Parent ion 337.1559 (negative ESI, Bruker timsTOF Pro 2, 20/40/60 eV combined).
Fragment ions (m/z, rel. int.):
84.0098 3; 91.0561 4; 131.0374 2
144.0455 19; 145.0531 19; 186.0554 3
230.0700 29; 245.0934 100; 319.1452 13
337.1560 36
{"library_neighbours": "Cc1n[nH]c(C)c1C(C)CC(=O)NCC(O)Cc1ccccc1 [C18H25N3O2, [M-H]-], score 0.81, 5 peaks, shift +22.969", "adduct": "[M-H]-", "formula": "C20H22N2O3", "fragments": "319.1452 C20H19N2O2-, 245.0934 C13H13N2O3-, 230.0700 C12H10N2O3-, 145.0531 C9H7NO-, 144.0455 C9H6NO-", "rdbe": "11", "smiles": "COc1ccc2[nH]cc(CC(=O)NCC(O)Cc3ccccc3)c2c1"}
